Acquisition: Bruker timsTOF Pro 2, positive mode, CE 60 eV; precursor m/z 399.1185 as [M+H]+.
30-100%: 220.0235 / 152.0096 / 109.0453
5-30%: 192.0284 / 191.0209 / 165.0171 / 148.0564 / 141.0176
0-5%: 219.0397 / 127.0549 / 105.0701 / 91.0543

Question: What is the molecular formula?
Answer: C21H19FN2O3S
Question: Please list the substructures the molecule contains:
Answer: amide, phenol, benzene ring, morpholine, thiazole, aryl fluoride
Question: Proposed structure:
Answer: O=C(c1csc(Cc2ccccc2F)n1)N1CCOC(c2cccc(O)c2)C1
